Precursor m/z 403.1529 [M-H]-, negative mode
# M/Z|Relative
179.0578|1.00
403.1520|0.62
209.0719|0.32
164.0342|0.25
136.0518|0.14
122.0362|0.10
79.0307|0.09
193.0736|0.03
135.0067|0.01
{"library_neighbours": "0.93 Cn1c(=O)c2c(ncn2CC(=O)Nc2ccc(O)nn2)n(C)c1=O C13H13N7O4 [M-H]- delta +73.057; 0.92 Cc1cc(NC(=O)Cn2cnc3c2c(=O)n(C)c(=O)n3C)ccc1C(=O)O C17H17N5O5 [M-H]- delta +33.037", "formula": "C21H20N6O3", "smiles": "Cn1c(=O)c2c(ncn2CC(=O)Nc2ccc(Nc3ccccc3)cc2)n(C)c1=O", "instrument": "Bruker timsTOF Pro 2", "collision_energy": "20/40/60 eV combined", "ccs": "209.8"}
